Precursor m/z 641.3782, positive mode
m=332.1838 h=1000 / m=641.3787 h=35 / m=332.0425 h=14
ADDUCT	[2M+Na]+
NEUTRAL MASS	309.1940
FORMULA	C17H27NO4
PRECURSOR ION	C34H54N2NaO8+
FRAGMENTS	332.1838 C17H27NNaO4+
INSTRUMENT	Bruker timsTOF Pro 2
COLLISION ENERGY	20 eV
CCS	251.0
